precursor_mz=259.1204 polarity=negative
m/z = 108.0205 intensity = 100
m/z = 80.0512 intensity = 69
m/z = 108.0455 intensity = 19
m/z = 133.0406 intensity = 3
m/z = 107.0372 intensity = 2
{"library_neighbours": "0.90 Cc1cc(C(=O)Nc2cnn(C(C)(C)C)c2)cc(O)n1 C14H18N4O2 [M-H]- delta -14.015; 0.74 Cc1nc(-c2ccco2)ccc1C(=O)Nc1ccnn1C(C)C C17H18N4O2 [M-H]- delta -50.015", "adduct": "[M-H]-", "candidate_formulas": "C13H16N4O2 (+1.3 ppm), C10H20ClF3N2 (+3.7 ppm), C8H16F4N4O (+6.4 ppm), C12H20O6 (+6.5 ppm), C7H18F2N4O4 (-7.4 ppm); 11 CHNOPSFCl formulas within 10 ppm", "formula": "C13H16N4O2", "smiles": "Cc1cc(C(=O)Nc2ccnn2C(C)C)cc(O)n1", "instrument": "Bruker timsTOF Pro 2", "collision_energy": "60 eV", "ccs": "164.4"}
